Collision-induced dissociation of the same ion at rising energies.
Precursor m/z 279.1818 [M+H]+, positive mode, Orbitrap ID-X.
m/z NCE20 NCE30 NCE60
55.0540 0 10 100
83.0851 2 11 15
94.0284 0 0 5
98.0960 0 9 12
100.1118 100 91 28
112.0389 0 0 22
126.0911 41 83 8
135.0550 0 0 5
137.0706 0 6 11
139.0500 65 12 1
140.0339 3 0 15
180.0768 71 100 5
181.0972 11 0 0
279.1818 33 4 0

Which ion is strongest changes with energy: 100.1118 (C6H14N+) at the low end, 55.0540 (C4H7+) at the high end.
1. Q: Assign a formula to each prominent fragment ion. 180.0768 C8H10N3O2+; 137.0706 C7H9N2O+; 126.0911 C7H12NO+; 100.1118 C6H14N+; 98.0960 C6H12N+; 83.0851 C6H11+; 55.0540 C4H7+
2. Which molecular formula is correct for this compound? C14H22N4O2
3. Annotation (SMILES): Cc1nnc(C2CC(NC(=O)N3CCCCCC3)C2)o1
